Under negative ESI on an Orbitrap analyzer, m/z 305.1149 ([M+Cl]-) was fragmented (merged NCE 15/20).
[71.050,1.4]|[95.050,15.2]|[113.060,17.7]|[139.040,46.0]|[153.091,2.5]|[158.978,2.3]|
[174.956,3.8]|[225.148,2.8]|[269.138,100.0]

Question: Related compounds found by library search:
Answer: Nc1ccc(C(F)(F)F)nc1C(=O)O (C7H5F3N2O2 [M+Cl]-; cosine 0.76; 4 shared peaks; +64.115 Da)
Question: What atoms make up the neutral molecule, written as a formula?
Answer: C14H22O5
Question: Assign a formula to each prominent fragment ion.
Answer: 269.138 C14H21O5-; 139.040 C7H7O3-; 113.060 C6H9O2-; 95.050 C6H7O-
Question: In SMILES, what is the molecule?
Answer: Cc1c(O)cc(CC(O)C(C)C(O)C(C)C)oc1=O
